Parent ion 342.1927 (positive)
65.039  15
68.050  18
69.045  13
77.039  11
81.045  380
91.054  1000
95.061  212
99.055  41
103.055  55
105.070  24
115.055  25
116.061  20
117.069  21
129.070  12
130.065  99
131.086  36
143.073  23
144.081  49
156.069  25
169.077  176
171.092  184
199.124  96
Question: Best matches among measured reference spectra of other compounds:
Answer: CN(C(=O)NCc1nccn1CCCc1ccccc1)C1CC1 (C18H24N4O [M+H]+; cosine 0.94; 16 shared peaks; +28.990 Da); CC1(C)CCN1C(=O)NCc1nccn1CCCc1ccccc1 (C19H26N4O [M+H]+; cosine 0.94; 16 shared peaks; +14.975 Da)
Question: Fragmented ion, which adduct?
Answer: [M+H]+
Question: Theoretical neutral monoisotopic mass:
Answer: 341.1852
Question: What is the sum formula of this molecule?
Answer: C18H23N5O2
Question: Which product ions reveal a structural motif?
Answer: 91.054 = benzyl/tropylium
Question: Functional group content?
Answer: lactam; urea; benzene ring; piperazine; imidazole
Question: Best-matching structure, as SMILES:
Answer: n1(CCCc2ccccc2)ccnc1CNC(=O)N1CCNC(=O)C1
Question: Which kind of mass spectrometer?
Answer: Bruker timsTOF Pro 2
Question: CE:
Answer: 60 eV
Question: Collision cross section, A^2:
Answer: 179.8
